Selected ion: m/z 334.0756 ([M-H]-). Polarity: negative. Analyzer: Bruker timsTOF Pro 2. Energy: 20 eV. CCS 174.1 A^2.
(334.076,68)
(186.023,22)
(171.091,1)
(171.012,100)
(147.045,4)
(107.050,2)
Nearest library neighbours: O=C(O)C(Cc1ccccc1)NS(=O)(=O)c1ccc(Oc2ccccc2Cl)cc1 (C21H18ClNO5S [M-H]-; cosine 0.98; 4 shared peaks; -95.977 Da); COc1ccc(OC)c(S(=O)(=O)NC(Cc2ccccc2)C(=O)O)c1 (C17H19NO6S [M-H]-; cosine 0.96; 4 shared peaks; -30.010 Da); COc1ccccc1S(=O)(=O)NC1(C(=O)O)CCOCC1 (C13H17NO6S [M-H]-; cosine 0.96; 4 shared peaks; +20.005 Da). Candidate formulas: C16H17NO5S (+0.4 ppm), C9H20ClF2N5S2 (+3.6 ppm), C17H19ClNO2P (-3.9 ppm), C14H20ClFNO3P (-7.3 ppm), C14H16F3NO3S (+7.7 ppm); 78 CHNOPSFCl formulas within 10 ppm. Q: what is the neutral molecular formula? C16H17NO5S. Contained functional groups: carboxylic acid, methoxy, sulfonamide, benzene ring. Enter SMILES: COc1cccc(S(=O)(=O)NC(Cc2ccccc2)C(=O)O)c1.
